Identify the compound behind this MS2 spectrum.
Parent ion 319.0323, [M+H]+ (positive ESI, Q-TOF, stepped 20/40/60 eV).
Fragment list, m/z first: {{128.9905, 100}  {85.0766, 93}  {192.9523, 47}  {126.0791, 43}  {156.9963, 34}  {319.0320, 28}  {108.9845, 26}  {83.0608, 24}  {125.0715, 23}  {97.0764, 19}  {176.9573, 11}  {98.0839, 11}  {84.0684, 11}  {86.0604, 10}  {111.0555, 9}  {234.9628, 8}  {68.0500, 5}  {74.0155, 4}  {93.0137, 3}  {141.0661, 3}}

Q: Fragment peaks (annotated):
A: 192.9523 C6H3ClFO2S+; 128.9905 C6H3ClF+; 126.0791 C6H10N2O+; 125.0715 C6H9N2O+; 108.9845 C6H2Cl+; 97.0764 C5H9N2+; 85.0766 C4H9N2+; 83.0608 C4H7N2+
Q: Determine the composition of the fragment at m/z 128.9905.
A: C6H3ClF+
Q: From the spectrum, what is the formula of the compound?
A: C12H12ClFN2O3S
Q: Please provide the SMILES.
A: O=S(=O)(Cc1nc(CCC)no1)c1ccc(F)c(Cl)c1
